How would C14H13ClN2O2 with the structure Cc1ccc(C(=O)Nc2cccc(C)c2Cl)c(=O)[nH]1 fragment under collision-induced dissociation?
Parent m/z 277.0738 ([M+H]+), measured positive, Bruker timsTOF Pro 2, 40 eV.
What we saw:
224.095 : 4%, 136.040 : 100%, 108.045 : 22%, 80.050 : 11%
CCS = 160.1
